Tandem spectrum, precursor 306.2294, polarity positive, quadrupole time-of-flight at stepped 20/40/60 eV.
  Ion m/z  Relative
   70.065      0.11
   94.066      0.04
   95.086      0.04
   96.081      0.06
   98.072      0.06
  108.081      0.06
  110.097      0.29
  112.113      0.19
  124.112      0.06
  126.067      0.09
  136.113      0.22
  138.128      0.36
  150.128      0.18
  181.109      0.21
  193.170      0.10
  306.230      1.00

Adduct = [M+H]+
Formula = C16H27N5O
Rdbe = 6
Smiles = CN(C)c1noc(CN2CCC3C(CCCN3C3CC3)C2)n1
